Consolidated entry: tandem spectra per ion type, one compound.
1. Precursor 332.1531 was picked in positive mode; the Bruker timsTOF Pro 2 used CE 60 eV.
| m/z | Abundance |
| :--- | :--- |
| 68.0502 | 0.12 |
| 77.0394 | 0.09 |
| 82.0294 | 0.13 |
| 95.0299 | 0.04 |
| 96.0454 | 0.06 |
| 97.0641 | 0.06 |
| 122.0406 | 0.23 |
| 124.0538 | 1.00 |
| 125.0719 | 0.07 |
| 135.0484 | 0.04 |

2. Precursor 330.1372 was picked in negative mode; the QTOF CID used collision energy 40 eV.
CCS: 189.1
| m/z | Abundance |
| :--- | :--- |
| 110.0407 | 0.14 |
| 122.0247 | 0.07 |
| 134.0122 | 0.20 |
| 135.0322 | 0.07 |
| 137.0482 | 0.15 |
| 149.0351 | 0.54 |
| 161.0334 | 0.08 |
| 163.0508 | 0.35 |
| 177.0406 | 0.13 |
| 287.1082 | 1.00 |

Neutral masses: 331.1458 from 332.1531 as [M+H]+, 331.1445 from 330.1372 as [M-H]-.
What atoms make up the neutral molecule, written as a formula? C16H18FN5O2. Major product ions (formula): from the [M+H]+ precursor, 135.0484 C8H6FN+; 122.0406 C7H5FN+; 97.0641 C6H9O+; 95.0299 C6H4F+; 68.0502 C4H6N+. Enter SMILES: CN(C(=O)Cc1cnnn1C)C1CCN(c2ccccc2F)C1=O.
